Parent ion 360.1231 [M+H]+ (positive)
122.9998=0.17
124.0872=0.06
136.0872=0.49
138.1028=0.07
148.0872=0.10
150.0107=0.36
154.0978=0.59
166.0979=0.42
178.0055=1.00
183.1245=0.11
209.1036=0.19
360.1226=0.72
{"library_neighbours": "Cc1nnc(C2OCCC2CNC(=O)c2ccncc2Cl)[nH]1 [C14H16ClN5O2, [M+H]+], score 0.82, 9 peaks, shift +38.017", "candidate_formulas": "C17H18ClN5O2 (+2.6 ppm), C12H26NO7PS (-2.6 ppm), C23H18FNS (+4.0 ppm); 88 CHNOPSFCl formulas within 10 ppm", "formula": "C17H18ClN5O2", "fragments": "178.0055 C9H5ClNO+, 154.0978 C7H12N3O+, 136.0872 C7H10N3+", "smiles": "Cc1nnc(C2OCCC2CNC(=O)c2[nH]c3ccccc3c2Cl)[nH]1", "instrument": "Bruker timsTOF Pro 2", "collision_energy": "stepped 20/40/60 eV", "ccs": "186.6"}
